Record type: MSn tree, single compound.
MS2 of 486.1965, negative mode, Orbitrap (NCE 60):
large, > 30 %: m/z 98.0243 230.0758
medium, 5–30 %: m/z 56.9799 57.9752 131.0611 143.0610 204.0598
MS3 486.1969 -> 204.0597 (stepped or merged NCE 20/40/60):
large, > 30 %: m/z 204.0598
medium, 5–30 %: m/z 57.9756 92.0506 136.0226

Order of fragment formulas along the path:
C27H28N5O2S- -(C17H18N2O2)-> C10H10N3S-
Fragmented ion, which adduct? [M-H]-. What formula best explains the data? C27H29N5O2S. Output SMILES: Cc1ccc2[nH]cc(CCNC(=O)CCC(=O)N3CCSc4c3c(C)nn4-c3ccccc3)c2c1.
